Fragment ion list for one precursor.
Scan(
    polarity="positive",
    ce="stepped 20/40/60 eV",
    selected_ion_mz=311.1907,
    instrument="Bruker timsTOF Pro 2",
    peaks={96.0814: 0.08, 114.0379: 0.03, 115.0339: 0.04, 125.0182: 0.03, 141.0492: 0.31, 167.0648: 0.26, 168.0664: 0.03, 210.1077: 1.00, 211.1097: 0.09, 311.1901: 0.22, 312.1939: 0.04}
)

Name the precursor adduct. [M+H]+
Molecular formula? C15H26N4OS
Report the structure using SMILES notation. CCN(CC)C(=O)C(C)N1CCN(c2nc(C)cs2)CC1
